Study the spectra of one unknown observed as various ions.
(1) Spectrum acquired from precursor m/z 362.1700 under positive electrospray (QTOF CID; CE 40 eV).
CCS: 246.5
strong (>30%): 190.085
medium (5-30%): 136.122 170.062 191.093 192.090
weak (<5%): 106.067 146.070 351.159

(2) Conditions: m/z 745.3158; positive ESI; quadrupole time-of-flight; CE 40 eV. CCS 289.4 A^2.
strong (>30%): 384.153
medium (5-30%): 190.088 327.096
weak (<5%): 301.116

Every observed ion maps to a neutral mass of 361.1627 from 362.1700 as [M+H]+, 361.1633 from 745.3158 as [2M+Na]+.
{"formula": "C18H23N3O5", "fragments": "from the [2M+Na]+ precursor, 384.153 C18H23N3NaO5+, 301.116 C14H18N2NaO4+, 190.088 C11H12NO2+", "name": "1-[(cyclopropylcarbamoyl)amino]-1-oxopropan-2-yl 4-(morpholin-4-yl)benzoate", "smiles": "CC(OC(=O)c1ccc(N2CCOCC2)cc1)C(=O)NC(=O)NC1CC1"}
